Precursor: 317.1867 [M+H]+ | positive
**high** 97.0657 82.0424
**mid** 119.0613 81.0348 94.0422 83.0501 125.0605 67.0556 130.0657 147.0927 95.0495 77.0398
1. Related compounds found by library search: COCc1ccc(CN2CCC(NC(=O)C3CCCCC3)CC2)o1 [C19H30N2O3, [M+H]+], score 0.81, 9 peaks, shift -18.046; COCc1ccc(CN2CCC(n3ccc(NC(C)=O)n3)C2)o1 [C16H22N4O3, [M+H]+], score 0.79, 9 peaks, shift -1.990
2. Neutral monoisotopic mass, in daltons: 316.1787
3. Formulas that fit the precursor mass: C13H27F3N2OS (-0.6 ppm), C18H24N2O3 (+2.3 ppm), C18H24F4 (-6.3 ppm); 24 CHNOPSFCl formulas within 10 ppm
4. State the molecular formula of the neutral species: C18H24N2O3
5. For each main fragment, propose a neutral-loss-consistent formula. 119.0613 C7H7N2+, 97.0657 C6H9O+, 82.0424 C5H6O+
6. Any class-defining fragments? 77.0398 = phenyl
7. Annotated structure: COCc1ccc(CNc2ccccc2N2CCC(O)CC2)o1
8. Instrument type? Bruker timsTOF Pro 2
9. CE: 60 eV
10. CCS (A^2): 168.2
